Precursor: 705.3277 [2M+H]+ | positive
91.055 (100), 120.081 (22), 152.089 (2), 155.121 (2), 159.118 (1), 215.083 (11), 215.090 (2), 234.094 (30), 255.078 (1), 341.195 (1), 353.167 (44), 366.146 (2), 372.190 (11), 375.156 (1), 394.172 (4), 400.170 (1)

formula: C18H22F2N2O3
groups: amide; lactam; alcohol; benzene ring; piperidine
smiles: O=C1CC(C(=O)N2CCC(O)(C(F)F)CC2)CN1Cc1ccccc1
instrument: Bruker timsTOF Pro 2
collision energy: 60 eV
ccs: 256.8
